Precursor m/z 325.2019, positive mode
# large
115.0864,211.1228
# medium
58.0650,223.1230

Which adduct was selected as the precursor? [M+H]+. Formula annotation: C19H24N4O. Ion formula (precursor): C19H25N4O+. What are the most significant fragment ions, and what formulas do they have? 223.1230 C15H15N2+, 211.1228 C14H15N2+, 115.0864 C5H11N2O+. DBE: 10. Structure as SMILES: CCNC(=O)CN1CC=C(c2cnn(-c3ccc(C)cc3)c2)CC1. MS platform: Orbitrap ID-X. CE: NCE 20.
